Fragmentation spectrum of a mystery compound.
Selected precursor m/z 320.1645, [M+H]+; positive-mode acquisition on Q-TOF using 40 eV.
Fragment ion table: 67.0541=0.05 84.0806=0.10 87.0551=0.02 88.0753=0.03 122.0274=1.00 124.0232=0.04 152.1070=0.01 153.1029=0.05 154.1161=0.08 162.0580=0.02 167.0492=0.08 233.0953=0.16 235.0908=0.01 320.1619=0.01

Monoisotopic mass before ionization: 319.1566. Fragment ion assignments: 233.0953 C9H17N2O3S+; 153.1029 C8H13N2O+; 122.0274 C3H8NO2S+; 84.0806 C5H10N+; 67.0541 C5H7+. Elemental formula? C13H25N3O4S. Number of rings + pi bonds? 3. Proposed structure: C1CC(NC(=O)CN(C)S(C)(=O)=O)C(N2CCC(O)C2)C1.
